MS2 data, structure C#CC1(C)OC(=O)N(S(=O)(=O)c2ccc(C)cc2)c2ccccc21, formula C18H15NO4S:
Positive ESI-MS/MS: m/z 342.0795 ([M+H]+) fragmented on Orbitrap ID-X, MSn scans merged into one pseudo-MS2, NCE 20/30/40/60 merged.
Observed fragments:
143.073 <1.00>
234.128 <0.62>
115.054 <0.49>
91.054 <0.29>
142.065 <0.28>
139.021 <0.20>
89.038 <0.19>
65.038 <0.14>
219.105 <0.13>
155.016 <0.12>
218.097 <0.11>
